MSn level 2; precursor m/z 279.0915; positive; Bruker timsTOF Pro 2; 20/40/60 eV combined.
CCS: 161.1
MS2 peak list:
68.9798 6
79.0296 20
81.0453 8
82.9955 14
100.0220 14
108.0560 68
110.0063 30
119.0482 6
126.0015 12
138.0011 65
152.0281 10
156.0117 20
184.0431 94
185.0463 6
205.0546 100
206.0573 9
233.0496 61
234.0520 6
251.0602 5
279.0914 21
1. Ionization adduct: [M+H]+
2. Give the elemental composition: C12H14N4O2S
3. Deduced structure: CCOC(=O)c1nc(CNc2cnccn2)sc1C
